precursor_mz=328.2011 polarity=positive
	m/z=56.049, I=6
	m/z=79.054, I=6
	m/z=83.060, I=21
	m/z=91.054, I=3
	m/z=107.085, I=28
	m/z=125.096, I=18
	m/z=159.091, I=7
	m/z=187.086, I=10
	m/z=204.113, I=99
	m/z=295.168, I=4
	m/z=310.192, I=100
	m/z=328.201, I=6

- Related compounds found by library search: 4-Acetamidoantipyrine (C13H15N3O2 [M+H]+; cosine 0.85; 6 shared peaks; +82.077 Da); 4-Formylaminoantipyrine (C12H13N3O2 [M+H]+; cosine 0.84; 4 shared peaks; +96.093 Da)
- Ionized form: [M+H]+
- What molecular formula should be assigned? C19H25N3O2
- Precursor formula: C19H26N3O2+
- Precursor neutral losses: H2O (water) to 310.192
- Structure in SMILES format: Cc1c(NC(=O)CCC2CCCC2)c(=O)n(-c2ccccc2)n1C
- Instrument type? Orbitrap ID-X
- Collision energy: NCE 30
